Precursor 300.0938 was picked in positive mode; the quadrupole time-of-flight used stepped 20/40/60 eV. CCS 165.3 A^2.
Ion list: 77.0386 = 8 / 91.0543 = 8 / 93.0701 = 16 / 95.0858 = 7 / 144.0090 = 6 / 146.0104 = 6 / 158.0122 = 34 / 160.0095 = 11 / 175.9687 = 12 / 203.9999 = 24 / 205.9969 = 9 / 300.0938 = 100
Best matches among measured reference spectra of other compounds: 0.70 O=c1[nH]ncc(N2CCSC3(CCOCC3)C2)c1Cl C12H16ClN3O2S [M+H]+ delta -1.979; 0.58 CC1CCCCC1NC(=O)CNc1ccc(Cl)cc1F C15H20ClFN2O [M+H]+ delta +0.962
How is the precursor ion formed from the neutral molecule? [M+H]+
From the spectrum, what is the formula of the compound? C13H18ClN3OS
Can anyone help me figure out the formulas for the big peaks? 203.9999 C6H7ClN3OS+; 158.0122 C5H5ClN3O+; 95.0858 C7H11+; 93.0701 C7H9+; 91.0543 C7H7+
What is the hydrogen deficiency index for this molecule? 6
Putative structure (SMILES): O=c1[nH]ncc(N2CCSC3(CCCCC3)C2)c1Cl
